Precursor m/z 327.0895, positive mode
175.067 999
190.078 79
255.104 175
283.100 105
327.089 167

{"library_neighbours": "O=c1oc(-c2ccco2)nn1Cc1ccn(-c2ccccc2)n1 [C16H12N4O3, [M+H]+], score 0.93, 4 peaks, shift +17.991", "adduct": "[M+H]+", "candidate_formulas": "C10H16ClF5N2O2 (+0.5 ppm), C15H18O6S (-0.6 ppm), C10H17Cl2FN6O (-0.8 ppm), C13H12F2N4O4 (-1.3 ppm), C16H11FN4O3 (+2.2 ppm); 80 CHNOPSFCl formulas within 10 ppm", "formula": "C16H11FN4O3", "fragments": "283.100 C15H12FN4O+, 175.067 C10H8FN2+", "rdbe": "13", "smiles": "O=c1oc(-c2ccco2)nn1Cc1ccn(-c2cccc(F)c2)n1", "instrument": "Bruker timsTOF Pro 2", "collision_energy": "20 eV", "ccs": "173.7"}
